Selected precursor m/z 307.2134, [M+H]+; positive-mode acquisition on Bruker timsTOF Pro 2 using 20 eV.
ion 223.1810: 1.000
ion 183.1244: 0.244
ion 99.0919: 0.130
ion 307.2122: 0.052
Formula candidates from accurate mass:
C16H26N4O2 (+1.8 ppm), C13H27FN4O3 (-1.9 ppm), C16H34OS2 (+3.3 ppm), C11H27ClN8 (+4.6 ppm), C13H30N4O2S (-9.2 ppm); 11 CHNOPSFCl formulas within 10 ppm
Formula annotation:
C16H26N4O2
Give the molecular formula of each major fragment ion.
223.1810 C13H23N2O+, 183.1244 C8H15N4O+, 99.0919 C5H11N2+
Which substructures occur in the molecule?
amide; tertiary amine; piperazine
Putative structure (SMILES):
C1(CCC(=O)N2CCN(Cc3nnc(C)o3)CC2)CCCC1
Name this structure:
3-cyclopentyl-1-{4-[(5-methyl-1,3,4-oxadiazol-2-yl)methyl]piperazin-1-yl}propan-1-one
